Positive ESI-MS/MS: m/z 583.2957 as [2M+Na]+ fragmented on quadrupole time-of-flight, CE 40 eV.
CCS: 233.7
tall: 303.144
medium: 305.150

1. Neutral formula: C13H20N4O3
2. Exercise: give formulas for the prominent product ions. 303.144 C13H20N4NaO3+
